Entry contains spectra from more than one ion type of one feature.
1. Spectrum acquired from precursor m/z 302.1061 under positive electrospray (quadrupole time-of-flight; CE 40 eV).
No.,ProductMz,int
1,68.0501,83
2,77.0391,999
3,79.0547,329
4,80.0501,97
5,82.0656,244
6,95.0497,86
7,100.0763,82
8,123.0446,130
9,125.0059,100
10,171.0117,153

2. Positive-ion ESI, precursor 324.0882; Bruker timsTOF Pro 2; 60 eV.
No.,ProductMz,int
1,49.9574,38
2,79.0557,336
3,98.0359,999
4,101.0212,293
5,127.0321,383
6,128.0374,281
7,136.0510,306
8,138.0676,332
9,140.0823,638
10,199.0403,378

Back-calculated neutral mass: 301.0988 from 302.1061 as [M+H]+; 301.0990 from 324.0882 as [M+Na]+.
1. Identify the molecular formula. C13H19NO5S
2. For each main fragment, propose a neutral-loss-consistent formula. from the [M+Na]+ precursor, 98.0359 C5H6O2+, 79.0557 C6H7+
3. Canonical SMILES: COc1ccccc1S(=O)(=O)N1CC(OC)CC1CO
